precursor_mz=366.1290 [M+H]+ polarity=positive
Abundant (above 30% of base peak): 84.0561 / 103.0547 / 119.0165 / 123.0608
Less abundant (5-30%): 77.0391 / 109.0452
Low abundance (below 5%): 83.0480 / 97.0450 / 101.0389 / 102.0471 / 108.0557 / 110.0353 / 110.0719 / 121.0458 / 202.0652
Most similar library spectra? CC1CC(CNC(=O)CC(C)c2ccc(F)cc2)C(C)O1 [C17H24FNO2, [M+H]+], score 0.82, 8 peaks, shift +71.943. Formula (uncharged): C17H20FN3O3S. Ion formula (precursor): C17H21FN3O3S+. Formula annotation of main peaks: 123.0608 C8H8F+; 103.0547 C8H7+; 84.0561 C3H6N3+. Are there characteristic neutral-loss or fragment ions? 109.0452 = fluorobenzyl. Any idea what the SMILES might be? CC(CC(=O)Nc1ccnn1C1CCS(=O)(=O)C1)c1ccc(F)cc1. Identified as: N-[1-(1,1-dioxo-1lambda6-thiolan-3-yl)-1H-pyrazol-5-yl]-3-(4-fluorophenyl)butanamide. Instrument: Bruker timsTOF Pro 2. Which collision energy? 60 eV. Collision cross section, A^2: 175.8.
